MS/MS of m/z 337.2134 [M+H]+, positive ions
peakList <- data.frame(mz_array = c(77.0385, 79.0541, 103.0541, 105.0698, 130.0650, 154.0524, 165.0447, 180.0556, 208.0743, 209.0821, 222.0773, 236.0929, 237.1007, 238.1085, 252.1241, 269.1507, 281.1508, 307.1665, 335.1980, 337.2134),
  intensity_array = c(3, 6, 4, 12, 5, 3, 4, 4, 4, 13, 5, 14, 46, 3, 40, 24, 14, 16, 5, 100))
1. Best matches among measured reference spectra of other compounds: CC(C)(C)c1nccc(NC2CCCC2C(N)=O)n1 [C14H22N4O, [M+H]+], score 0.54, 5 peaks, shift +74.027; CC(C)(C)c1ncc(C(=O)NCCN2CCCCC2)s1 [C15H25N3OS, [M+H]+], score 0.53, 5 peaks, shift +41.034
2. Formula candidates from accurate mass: C11H25F5N6 (+0.1 ppm), C19H24N6 (-0.4 ppm), C21H27F3 (-1.1 ppm), C16H30F2N2OS (+4.3 ppm); 13 CHNOPSFCl formulas within 5 ppm
3. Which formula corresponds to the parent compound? C19H24N6
4. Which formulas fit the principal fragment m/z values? 307.1665 C17H19N6+; 281.1508 C15H17N6+; 269.1507 C14H17N6+; 252.1241 C14H14N5+; 237.1007 C13H11N5+; 236.0929 C13H10N5+; 105.0698 C8H9+; 103.0541 C8H7+
5. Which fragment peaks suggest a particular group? 77.0385 = phenyl
6. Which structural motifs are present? aniline nitrogen; benzene ring; piperidine; pyrazole; pyrimidine
7. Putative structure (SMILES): Cc1ccc(Nc2nc(N3CCCCC3)nc3c2cnn3C)c(C)c1
8. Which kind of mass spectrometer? Orbitrap ID-X, MSn scans merged into one pseudo-MS2
9. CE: merged NCE 20/40/60
